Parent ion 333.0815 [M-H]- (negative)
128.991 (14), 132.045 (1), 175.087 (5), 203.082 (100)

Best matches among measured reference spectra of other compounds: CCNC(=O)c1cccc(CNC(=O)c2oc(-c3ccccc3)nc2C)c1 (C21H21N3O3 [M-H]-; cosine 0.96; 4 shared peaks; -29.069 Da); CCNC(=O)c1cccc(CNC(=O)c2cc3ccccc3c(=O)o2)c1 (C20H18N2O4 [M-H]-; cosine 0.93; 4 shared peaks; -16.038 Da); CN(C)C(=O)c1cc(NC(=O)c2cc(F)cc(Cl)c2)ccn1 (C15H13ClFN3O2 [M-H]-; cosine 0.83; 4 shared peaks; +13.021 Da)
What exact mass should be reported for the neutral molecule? 334.0884
Anyone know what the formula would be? C17H16ClFN2O2
Precursor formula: C17H15ClFN2O2-
Functional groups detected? amide, benzene ring, aryl fluoride, aryl chloride
Give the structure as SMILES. CCNC(=O)c1cccc(CNC(=O)c2cc(Cl)ccc2F)c1
Instrument: Bruker timsTOF Pro 2
Which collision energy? 20 eV
Collision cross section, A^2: 179.0
